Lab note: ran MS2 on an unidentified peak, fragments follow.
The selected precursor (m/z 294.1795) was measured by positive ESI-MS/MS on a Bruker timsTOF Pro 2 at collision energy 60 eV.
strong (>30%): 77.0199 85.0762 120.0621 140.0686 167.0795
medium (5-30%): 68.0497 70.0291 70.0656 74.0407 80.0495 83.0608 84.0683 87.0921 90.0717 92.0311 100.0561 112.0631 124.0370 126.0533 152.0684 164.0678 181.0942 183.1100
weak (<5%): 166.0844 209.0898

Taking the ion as [M+H]+, the neutral mass is 294.1795 - 1.0073 = 293.1722 Da.
Q: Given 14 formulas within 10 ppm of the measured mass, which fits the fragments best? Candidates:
C9H24N7O2P -2.3 ppm, 52%
C13H22F3N3O +2.5 ppm, 100%
C11H19N9O +3.3 ppm, 82%
C13H25F2N3S -5.1 ppm, 53%
C16H21F2N3 +6.4 ppm, 53%
A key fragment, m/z 77.0199, matches C3H3F2+ derived from C13H22F3N3O and has no counterpart in C11H19N9O.
Selected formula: C13H22F3N3O (error +2.5 ppm, RDBE 3).
Here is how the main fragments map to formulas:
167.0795 C6H10F3N2+, loss of C7H13NO
140.0686 C5H9F3N+, loss of C8H14N2O
120.0621 C5H8F2N+, loss of C8H15FN2O
92.0311 C3H4F2N+, loss of C10H19FN2O
85.0762 C4H9N2+, loss of C9H14F3NO
77.0199 C3H3F2+, loss of C10H20FN3O
70.0291 C3H4NO+, loss of C10H19F3N2
Product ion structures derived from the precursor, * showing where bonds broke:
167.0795 *C(N1CCN(*)CC1)C(F)(F)F
85.0762 *N1CCN(*)CC1
70.0291 *CCNC(*)=O
Confirmed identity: N-(2-cyclopropylethyl)-4-(1,1,1-trifluoropropan-2-yl)piperazine-1-carboxamide, C13H22F3N3O, CC(N1CCN(C(=O)NCCC2CC2)CC1)C(F)(F)F
